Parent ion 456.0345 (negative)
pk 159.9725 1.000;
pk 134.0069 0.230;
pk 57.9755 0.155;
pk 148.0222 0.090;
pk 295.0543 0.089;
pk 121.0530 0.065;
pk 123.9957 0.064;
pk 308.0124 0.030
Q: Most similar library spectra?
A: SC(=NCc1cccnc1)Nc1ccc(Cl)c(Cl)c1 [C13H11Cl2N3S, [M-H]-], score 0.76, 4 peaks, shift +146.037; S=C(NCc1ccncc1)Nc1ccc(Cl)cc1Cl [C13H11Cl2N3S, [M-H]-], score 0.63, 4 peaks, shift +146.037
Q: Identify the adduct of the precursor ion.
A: [M-H]-
Q: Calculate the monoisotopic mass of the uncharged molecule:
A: 457.0419
Q: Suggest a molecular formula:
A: C22H17Cl2N3O2S
Q: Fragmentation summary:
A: 295.0543 C16H11N2O2S-, 159.9725 C6H4Cl2N-, 148.0222 C8H6NS-, 134.0069 C7H4NS-, 123.9957 C6H3ClN-
Q: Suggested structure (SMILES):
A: Cc1cc(OCc2nc3ccccc3s2)ccc1NC(=O)Nc1ccc(Cl)c(Cl)c1
Q: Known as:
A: diflapolin
Q: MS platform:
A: Orbitrap ID-X, MSn scans merged into one pseudo-MS2
Q: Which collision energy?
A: merged NCE 15/20/40/60
